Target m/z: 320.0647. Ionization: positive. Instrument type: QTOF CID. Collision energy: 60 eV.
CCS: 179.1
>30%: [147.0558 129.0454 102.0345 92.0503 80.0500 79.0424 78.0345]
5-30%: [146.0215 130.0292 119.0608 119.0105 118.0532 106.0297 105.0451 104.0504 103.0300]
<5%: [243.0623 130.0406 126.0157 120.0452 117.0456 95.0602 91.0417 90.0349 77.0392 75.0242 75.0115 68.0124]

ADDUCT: [M+H]+
FORMULA: C15H8F3N3O2
SMILES: O=C(Nc1ccc(F)c(F)c1F)c1cc(-c2cccnc2)on1
